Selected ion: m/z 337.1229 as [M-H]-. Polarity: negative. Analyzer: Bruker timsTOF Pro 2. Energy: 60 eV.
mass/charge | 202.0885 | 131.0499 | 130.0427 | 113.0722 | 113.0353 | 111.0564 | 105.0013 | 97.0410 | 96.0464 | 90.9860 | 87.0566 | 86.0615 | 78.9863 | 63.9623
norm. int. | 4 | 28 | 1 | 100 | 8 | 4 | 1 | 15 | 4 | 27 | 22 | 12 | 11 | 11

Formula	C16H22N2O4S
Smiles	Cc1ccc(CC(=O)NC(C)C(=O)N2CCS(=O)(=O)CC2)cc1
Name	N-[1-(1,1-dioxo-1lambda6-thiomorpholin-4-yl)-1-oxopropan-2-yl]-2-(4-methylphenyl)acetamide
